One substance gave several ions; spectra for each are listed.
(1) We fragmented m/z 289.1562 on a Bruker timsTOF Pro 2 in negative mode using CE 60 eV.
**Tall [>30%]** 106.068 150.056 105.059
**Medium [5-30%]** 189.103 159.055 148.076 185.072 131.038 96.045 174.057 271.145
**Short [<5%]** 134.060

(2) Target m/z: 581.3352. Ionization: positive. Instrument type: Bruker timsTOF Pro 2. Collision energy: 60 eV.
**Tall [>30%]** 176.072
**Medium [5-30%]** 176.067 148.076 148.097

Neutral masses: 290.1635 from 289.1562 as [M-H]-, 290.1640 from 581.3352 as [2M+H]+.
Anyone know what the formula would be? C16H22N2O3
Fragment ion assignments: from the [M-H]- precursor, 189.103 C11H13N2O-; 159.055 C9H7N2O-; 148.076 C9H10NO-; 106.068 C7H8N-; 105.059 C7H7N-
Putative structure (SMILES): CC(=O)Nc1cc(C(=O)N2CC(C)OC(C)C2)ccc1C
